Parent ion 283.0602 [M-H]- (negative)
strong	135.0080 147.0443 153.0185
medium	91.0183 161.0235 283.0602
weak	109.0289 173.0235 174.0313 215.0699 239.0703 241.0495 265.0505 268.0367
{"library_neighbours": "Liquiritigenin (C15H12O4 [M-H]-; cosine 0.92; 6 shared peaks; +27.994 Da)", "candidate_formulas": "C6H14Cl2N8O (+2.5 ppm), C8H13F5O5 (-3.0 ppm), C16H12O5 (-3.5 ppm); 23 CHNOPSFCl formulas within 5 ppm", "formula": "C16H12O5", "fragments": "161.0235 C9H5O3-, 147.0443 C9H7O2-, 135.0080 C7H3O3-", "np_class": "Shikimates and Phenylpropanoids > Flavonoids", "smiles": "O=C1C(=Cc2ccc(O)c(O)c2)COc2cc(O)ccc21", "name": "Sappanone a", "main_family": "Fabaceae", "instrument": "Orbitrap ID-X", "collision_energy": "30% (normalized)"}
